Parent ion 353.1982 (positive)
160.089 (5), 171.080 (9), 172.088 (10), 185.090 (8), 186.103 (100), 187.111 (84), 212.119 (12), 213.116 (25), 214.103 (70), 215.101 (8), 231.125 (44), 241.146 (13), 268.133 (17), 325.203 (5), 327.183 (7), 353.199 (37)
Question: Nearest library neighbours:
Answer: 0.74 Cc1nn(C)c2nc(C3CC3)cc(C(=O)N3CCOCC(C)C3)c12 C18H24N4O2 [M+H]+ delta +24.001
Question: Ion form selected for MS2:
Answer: [M+H]+
Question: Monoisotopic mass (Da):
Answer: 352.1899
Question: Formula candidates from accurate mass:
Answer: C20H24N4O2 (+2.8 ppm), C12H29ClN8S (-4.3 ppm), C17H28N4O2S (-6.7 ppm); 39 CHNOPSFCl formulas within 10 ppm
Question: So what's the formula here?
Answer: C20H24N4O2
Question: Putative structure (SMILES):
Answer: C#CC(NC(=O)c1cc(C2CC2)nc2c1c(C)nn2C)C1CCOCC1
Question: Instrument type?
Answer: Bruker timsTOF Pro 2
Question: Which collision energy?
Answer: 40 eV
Question: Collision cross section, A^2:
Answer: 194.7
